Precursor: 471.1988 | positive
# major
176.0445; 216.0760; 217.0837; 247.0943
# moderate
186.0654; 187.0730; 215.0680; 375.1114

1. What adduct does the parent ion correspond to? [M+Na]+
2. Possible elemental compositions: C24H32O8 (-0.3 ppm), C23H30F2N4OS (-2.8 ppm), C22H38Cl2N2OS (+3.1 ppm), C13H34ClN8O5P (+3.9 ppm), C18H37ClO10 (+4.6 ppm); 82 CHNOPSFCl formulas within 5 ppm
3. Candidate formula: C24H32O8
4. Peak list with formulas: 247.0943 C12H16NaO4+; 217.0837 C11H14NaO3+; 216.0760 C11H13NaO3+; 187.0730 C10H12NaO2+; 176.0445 C8H9NaO3+
5. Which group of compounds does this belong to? Organooxygen compounds
6. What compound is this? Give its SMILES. C=CCC12C=C(OC)C(=O)C(OC)(OC)C1C1C(C=CC)=CC2(OC)C(=O)C1(OC)OC
7. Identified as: Isoasatone A
8. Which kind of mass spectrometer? Orbitrap ID-X
9. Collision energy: 30% (normalized)
